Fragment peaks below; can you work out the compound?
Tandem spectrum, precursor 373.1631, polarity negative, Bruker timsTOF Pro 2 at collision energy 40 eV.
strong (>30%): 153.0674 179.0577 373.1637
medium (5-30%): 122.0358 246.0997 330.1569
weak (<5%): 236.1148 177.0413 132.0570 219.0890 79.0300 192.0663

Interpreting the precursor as [M-H]- gives M = 373.1631 + 1.0073, i.e. 374.1704 Da.
Mass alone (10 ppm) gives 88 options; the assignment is C17H22N6O4, error +0.3 ppm, RDBE 10.
How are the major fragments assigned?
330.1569 C16H20N5O3-, loss of isocyanic acid (CHNO)
246.0997 C11H12N5O2-, loss of C6H9NO2
236.1148 C10H14N5O2-, loss of C7H7NO2
179.0577 C7H7N4O2-, loss of C10H14N2O2
153.0674 C7H9N2O2-, loss of C10H12N4O2
122.0358 C5H4N3O-, loss of C12H17N3O3
Formula C17H22N6O4 - structure Cn1c(NCCCN2C(=O)NC3(CCCC3)C2=O)c(C#N)c(=O)n(C)c1=O.
Isomers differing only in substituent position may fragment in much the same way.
